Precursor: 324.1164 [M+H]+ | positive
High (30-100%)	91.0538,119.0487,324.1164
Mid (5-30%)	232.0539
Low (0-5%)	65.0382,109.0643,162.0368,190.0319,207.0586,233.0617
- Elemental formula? C18H17N3OS
- Determine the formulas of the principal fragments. 232.0539 C11H10N3OS+, 119.0487 C8H7O+, 91.0538 C7H7+
- Ring/double-bond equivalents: 12
- Tentative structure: Cc1ccc(C(=O)c2sc(NCc3ccccc3)nc2N)cc1
- Which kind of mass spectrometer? Orbitrap ID-X
- Which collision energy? stepped or merged NCE 20/45/60
